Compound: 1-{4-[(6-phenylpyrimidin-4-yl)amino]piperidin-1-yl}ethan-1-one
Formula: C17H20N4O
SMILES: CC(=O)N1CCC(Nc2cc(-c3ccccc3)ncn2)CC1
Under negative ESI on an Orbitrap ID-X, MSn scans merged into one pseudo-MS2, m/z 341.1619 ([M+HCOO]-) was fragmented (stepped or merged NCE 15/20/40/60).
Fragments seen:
40.019:3[C2H2N-] 44.998:35 143.061:2[C9H7N2-] 169.077:9[C11H9N2-] 170.072:68[C10H8N3-] 196.088:13[C12H10N3-] 253.145:100[C15H17N4-] 295.155:80[C17H19N4O-]
